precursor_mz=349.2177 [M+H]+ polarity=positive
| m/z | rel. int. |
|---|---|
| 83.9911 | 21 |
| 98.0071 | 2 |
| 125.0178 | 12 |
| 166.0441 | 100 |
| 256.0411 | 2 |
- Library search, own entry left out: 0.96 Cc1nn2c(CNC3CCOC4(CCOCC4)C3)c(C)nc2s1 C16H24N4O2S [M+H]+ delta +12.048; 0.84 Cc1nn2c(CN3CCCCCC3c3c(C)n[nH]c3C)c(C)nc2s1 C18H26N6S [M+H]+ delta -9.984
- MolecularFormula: C17H28N6S
- Peak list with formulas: 166.0441 C7H8N3S+
- Functional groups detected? secondary amine; tertiary amine; piperazine; imidazole
- Which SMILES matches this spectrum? Cc1nn2c(CNC3CCC(N4CCNCC4)CC3)c(C)nc2s1
- What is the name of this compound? N-({2,6-dimethylimidazo[2,1-b][1,3,4]thiadiazol-5-yl}methyl)-4-(piperazin-1-yl)cyclohexan-1-amine
- Which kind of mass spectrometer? Bruker timsTOF Pro 2
- Which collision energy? 60 eV
- CCS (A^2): 267.8
